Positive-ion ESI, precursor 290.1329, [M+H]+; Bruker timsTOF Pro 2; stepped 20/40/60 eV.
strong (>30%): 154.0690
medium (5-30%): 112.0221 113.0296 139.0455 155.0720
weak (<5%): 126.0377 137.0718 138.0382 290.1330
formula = C15H19N3OS
smiles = CCC(C)(NC(=O)c1ccc(C)nc1)c1nc(C)cs1
